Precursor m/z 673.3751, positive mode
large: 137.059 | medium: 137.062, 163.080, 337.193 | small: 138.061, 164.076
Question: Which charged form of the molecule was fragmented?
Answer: [2M+H]+
Question: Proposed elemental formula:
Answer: C18H25FN2O3
Question: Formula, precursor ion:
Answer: C36H51F2N4O6+
Question: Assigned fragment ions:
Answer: 137.059 C8H9O2+
Question: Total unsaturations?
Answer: 7
Question: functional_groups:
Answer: amide; methoxy; secondary amine; benzene ring; pyrrolidine
Question: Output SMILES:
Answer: COc1cc(CNC(=O)C2(F)CCNC2)ccc1OC1CCCC1
Question: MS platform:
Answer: Bruker timsTOF Pro 2
Question: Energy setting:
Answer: 60 eV
